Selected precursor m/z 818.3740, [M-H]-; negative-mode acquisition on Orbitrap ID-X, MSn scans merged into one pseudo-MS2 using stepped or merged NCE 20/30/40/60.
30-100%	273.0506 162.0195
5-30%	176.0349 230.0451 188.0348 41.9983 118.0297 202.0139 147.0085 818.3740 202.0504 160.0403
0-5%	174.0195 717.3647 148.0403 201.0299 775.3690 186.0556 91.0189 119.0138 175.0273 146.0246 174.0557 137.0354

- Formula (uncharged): C42H49N11O7
- Which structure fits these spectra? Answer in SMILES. CN(C)C(=O)c1cc2cnc(Nc3ccc(N4CCN(CCCCNC(=O)COc5cccc6c5C(=O)N(C5CCC(=O)NC5=O)C6=O)CC4)cn3)nc2n1C1CCCC1
- Compound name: BSJ-04-132
